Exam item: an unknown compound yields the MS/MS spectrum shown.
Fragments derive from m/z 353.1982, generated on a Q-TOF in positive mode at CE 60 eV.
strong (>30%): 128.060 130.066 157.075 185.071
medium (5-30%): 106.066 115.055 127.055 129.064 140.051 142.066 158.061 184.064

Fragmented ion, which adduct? [M+H]+. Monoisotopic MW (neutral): 352.1899. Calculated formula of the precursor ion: C20H25N4O2+. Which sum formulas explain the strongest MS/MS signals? 185.071 C11H9N2O+; 157.075 C10H9N2+; 106.066 C7H8N+. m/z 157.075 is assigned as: C10H9N2+. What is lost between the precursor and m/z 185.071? C9H16N2O. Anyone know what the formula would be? C20H24N4O2. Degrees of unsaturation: 11. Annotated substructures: amide, tertiary amine, benzene ring, pyrrolidine. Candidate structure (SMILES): O=C(Cn1nc(-c2ccccc2)ccc1=O)NCC1CCN(C2CC2)C1.
